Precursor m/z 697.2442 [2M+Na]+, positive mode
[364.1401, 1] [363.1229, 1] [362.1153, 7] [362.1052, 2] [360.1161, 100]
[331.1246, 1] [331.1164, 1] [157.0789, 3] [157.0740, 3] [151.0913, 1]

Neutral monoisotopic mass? 337.1260
Q: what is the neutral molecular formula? C16H20FN3O2S
Output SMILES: Cc1noc(CSCC(=O)NC(c2ccc(F)cc2)C(C)C)n1
MS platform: Bruker timsTOF Pro 2
CE: stepped 20/40/60 eV
Collision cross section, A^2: 249.6
